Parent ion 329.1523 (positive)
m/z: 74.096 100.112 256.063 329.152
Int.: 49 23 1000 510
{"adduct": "[M+H]+", "candidate_formulas": "C13H26FO6P (-0.2 ppm), C15H24N2O4S (-2.0 ppm), C17H25ClO4 (+2.7 ppm); 26 CHNOPSFCl formulas within 5 ppm", "formula": "C15H24N2O4S", "groups": "amide, sulfone, methoxy, tertiary amine, benzene ring", "smiles": "CCN(CC)CCNC(=O)c1cc(S(C)(=O)=O)ccc1OC", "name": "tiapride", "instrument": "Orbitrap ID-X", "collision_energy": "NCE 20"}
